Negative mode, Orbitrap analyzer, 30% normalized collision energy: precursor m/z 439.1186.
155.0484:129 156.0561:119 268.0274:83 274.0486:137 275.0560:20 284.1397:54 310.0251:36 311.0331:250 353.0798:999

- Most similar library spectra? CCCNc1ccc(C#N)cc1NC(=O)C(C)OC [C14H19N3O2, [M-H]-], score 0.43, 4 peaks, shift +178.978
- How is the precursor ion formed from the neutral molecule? [M-H]-
- Formulas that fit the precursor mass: C14H23Cl2FN8O3 (+1.0 ppm), C18H22F2N6OS2 (-1.3 ppm), C12H21F5N6O4S (-1.5 ppm), C13H22F6N6S2 (+1.6 ppm), C22H21ClN4O4 (+1.7 ppm); 139 CHNOPSFCl formulas within 5 ppm
- What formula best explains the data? C22H21ClN4O4
- Can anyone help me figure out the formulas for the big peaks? 353.0798 C18H14ClN4O2-; 311.0331 C15H8ClN4O2-; 156.0561 C9H6N3-
- Assigned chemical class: Organoheterocyclic compounds > Indoles and derivatives > N-alkylindoles
- Write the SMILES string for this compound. CC(C)Oc1ncc(-c2nc(-c3cccc4c3ccn4CCCC(=O)O)no2)cc1Cl
